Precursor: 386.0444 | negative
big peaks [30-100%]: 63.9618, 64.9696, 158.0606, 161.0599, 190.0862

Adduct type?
[M+Cl]-
Composition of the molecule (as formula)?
C14H16F3NO4S
Annotated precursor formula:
C14H16ClF3NO4S-
2D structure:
C(NS(=O)(=O)CCC(F)(F)F)C(OC)c1cc2ccccc2o1
Instrument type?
Orbitrap ID-X
Collision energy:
NCE 60
